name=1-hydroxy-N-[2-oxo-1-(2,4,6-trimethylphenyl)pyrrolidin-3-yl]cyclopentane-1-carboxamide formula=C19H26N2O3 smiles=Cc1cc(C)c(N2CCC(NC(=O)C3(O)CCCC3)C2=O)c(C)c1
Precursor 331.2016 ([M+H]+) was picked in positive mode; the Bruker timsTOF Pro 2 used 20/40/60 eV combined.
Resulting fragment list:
219.1501 / 100 "C13H19N2O+", 148.1124 / 75 "C10H14N+", 331.2027 / 12 "C19H27N2O3+", 119.0858 / 10 "C9H11+", 202.1232 / 8 "C13H16NO+", 160.0759 / 7 "C10H10NO+", 201.1390 / 5 "C13H17N2+", 158.0966 / 4 "C11H12N+", 146.0967 / 3 "C10H12N+", 245.1291 / 3 "C14H17N2O2+", 91.0544 / 3, 174.1278 / 3 "C12H16N+", 85.0647 / 2 "C5H9O+", 145.0652 / 2 "C10H9O+", 95.0494 / 2 "C6H7O+", 159.1033 / 2
Collision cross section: 184.0
